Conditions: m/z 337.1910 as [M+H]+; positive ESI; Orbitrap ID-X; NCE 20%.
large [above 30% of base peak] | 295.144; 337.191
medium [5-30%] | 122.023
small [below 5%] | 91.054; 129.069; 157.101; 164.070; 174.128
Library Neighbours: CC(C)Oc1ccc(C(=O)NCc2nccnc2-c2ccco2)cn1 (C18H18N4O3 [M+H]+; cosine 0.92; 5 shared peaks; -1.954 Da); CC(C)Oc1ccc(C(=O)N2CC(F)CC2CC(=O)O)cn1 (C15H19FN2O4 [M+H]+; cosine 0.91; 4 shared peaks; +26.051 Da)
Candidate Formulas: C21H24N2O2 (-0.2 ppm), C13H25F5N2O2 (+0.3 ppm), C14H24N8S (-2.2 ppm), C16H25ClN6 (+2.4 ppm), C16H24F4N2O (+3.7 ppm); 15 CHNOPSFCl formulas within 5 ppm
Formula: C21H24N2O2
Fragments: 295.144 C18H19N2O2+; 157.101 C12H13+; 122.023 C6H4NO2+
Smiles: CC(C)Oc1ccc(C(=O)N2CC3(CC(c4ccccc4)C3)C2)cn1
